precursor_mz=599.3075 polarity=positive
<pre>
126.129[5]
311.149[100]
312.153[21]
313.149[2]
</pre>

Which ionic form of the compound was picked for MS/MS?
[2M+Na]+
Molecular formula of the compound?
C15H20N4O2
What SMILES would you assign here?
O=C(NC1CCCN(c2ncc[nH]c2=O)C1)C1CC=CC1
Which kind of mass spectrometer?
Bruker timsTOF Pro 2
Collision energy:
60 eV
CCS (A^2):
239.4
